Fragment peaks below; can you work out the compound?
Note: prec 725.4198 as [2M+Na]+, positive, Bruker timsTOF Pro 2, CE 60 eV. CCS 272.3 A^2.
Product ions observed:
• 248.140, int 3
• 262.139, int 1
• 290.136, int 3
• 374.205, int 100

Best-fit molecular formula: C18H29N3O4
Proposed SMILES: CC(C)c1noc(C(NC(=O)CC2(O)CCCC2)C2CCOCC2)n1
